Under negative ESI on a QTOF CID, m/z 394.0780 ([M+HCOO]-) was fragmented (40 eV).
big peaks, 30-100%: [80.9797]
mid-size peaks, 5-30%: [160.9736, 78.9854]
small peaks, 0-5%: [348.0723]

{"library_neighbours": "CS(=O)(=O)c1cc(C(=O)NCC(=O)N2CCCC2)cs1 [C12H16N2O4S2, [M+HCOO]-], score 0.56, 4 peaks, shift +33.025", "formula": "C17H19NO3S2", "fragments": "160.9736 C5H5O2S2-, 80.9797 C4HS-, 78.9854 CH3O2S-", "smiles": "CS(=O)(=O)c1cc(C(=O)NCCC2CCc3ccccc32)cs1", "name": "N-[2-(2,3-dihydro-1H-inden-1-yl)ethyl]-5-methanesulfonylthiophene-3-carboxamide"}
